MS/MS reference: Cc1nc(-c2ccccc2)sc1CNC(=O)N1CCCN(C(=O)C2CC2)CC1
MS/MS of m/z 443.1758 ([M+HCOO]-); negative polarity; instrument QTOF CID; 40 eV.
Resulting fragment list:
-----
* 167.119 (1000)
* 84.046 (849)
* 174.038 (607)
* 126.002 (227)
* 70.996 (104)
* 70.066 (95)
-----
